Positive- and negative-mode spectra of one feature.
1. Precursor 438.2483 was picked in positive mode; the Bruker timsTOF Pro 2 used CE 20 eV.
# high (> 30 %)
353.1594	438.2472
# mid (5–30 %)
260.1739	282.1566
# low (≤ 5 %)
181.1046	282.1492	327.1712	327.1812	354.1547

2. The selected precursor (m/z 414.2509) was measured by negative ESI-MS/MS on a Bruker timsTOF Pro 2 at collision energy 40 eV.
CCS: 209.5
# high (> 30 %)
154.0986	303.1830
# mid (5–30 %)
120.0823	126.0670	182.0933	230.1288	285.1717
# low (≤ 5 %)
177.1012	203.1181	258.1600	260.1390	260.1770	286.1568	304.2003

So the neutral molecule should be 415.2591 from 438.2483 as [M+Na]+, 415.2582 from 414.2509 as [M-H]-.
Formula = C22H33N5O3
Fragments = from the [M-H]- precursor, 303.1830 C16H23N4O2-; 230.1288 C13H16N3O-; 154.0986 C7H12N3O-; 126.0670 C5H8N3O-; 120.0823 C8H10N-
Smiles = Cc1cccc(NC(=O)CN2CCN(CC(=O)NC(=O)NC3CCCC3)CC2)c1C
